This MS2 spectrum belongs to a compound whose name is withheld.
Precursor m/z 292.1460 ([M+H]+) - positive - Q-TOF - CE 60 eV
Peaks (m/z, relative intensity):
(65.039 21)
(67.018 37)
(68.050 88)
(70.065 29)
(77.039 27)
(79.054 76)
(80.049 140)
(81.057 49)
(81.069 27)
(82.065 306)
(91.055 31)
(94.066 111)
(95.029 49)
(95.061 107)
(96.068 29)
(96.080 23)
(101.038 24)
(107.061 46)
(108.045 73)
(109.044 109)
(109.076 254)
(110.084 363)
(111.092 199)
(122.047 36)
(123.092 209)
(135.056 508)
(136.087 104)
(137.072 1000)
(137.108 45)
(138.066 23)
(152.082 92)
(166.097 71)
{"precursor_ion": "C15H19FN3O2+", "formula": "C15H18FN3O2", "smiles": "Cc1nn(C)c(C)c1C(=O)NCCOc1cccc(F)c1"}
